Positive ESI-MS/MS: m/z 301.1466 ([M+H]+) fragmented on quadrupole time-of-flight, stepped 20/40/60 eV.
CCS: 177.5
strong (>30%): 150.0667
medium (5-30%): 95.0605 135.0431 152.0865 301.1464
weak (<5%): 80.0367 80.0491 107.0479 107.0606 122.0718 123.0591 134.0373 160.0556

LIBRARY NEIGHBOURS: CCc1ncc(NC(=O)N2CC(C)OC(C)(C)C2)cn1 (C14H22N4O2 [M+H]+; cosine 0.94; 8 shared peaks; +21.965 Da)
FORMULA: C16H17FN4O
FRAGMENTS: 152.0865 C9H11FN+; 150.0667 C7H8N3O+; 135.0431 C6H5N3O+; 122.0718 C6H8N3+; 95.0605 C5H7N2+
GROUPS: urea; benzene ring; pyrimidine; aryl fluoride
SMILES: c1nc(CC)ncc1NC(=O)N1CCc2ccc(F)cc2C1
